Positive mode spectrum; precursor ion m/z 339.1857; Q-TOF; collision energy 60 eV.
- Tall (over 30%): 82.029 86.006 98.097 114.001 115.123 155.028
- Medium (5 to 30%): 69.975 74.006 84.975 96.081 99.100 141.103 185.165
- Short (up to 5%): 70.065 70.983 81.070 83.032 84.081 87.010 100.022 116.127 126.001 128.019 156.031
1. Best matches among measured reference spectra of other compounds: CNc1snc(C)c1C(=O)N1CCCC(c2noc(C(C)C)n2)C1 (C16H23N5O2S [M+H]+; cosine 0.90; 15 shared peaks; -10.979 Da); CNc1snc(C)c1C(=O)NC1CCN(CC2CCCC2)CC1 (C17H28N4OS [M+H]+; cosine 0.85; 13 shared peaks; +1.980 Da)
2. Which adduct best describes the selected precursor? [M+H]+
3. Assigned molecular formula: C16H26N4O2S
4. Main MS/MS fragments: 185.165 C10H21N2O+, 155.028 C6H7N2OS+, 115.123 C6H15N2+, 98.097 C6H12N+, 82.029 C4H4NO+
5. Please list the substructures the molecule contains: amide, piperidine
6. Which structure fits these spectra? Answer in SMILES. CCCC(=O)NCC1CCCN(C(=O)c2c(C)nsc2NC)C1
